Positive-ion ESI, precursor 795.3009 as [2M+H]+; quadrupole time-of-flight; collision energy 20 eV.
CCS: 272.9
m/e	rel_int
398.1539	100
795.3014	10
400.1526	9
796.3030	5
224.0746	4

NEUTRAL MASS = 397.1460
FORMULA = C21H23N3O3S
PRECURSOR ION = C42H47N6O6S2+
FRAGMENTS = 224.0746 C11H14NO2S+
SMILES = Cc1[nH]c2ccccc2c1C(=O)NC(C)c1ccc(N2CCCS2(=O)=O)cc1
